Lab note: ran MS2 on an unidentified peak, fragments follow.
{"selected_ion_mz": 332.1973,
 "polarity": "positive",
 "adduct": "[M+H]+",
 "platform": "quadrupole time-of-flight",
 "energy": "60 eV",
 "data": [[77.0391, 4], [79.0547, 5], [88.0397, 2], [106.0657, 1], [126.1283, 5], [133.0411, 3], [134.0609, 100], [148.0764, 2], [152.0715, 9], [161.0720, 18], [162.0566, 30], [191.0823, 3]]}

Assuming [M+H]+, subtracting the adduct gives 332.1973 - 1.0073 = 331.1900 Da for the neutral.
24 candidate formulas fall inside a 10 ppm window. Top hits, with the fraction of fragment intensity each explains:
C11H25N9OS -0.8 ppm, 87%
C18H25N3O3 +1.3 ppm, 100%
C11H22FN9O2 +6.0 ppm, 72%
C14H21N9O +9.4 ppm, 78%
Fragment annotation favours C18H25N3O3, with a +1.3 ppm error and RDBE of 8.
Assigned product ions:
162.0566 C9H8NO2+, loss of C9H18N2O
161.0720 C9H9N2O+, loss of C9H17NO2
152.0715 C8H10NO2+, loss of C10H16N2O
134.0609 C8H8NO+, loss of C10H18N2O2
126.1283 C8H16N+, loss of C10H10N2O3
79.0547 C6H7+, loss of C12H19N3O3
77.0391 C6H5+, loss of C12H21N3O3
Pretty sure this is 3-(2-methylpropyl)-4-{2H,3H,4H-pyrano[2,3-c]pyridine-6-carbonyl}-1,4-diazepan-2-one, C18H25N3O3, SMILES CC(C)CC1C(=O)NCCCN1C(=O)c1cc2c(cn1)OCCC2.
